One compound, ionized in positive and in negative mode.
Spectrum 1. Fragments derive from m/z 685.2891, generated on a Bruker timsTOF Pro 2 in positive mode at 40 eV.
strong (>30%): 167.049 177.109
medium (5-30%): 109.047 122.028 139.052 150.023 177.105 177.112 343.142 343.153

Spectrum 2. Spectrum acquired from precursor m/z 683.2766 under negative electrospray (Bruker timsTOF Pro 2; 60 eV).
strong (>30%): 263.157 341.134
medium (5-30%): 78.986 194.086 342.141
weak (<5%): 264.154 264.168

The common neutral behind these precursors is 342.1409 from 685.2891 as [2M+H]+; 342.1419 from 683.2766 as [2M-H]-.
- what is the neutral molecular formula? C16H23FN2O3S
- Main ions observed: from the [2M+H]+ precursor, 177.105 C7H17N2OS+, 150.023 C4H8NO3S+, 122.028 C3H8NO2S+
- 2D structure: CC(NS(C)(=O)=O)C(=O)NC(c1cccc(F)c1)C1CCCC1
